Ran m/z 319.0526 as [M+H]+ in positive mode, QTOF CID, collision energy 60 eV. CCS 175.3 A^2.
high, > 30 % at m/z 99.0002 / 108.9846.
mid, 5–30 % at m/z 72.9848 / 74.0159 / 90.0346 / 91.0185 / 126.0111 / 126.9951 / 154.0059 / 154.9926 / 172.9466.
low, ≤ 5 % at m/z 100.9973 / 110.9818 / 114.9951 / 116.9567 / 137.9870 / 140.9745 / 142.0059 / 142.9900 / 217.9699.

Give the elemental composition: C12H15ClN2O4S
Proposed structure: CC1(O)CCN(C(=O)c2ccc(S(N)(=O)=O)c(Cl)c2)C1
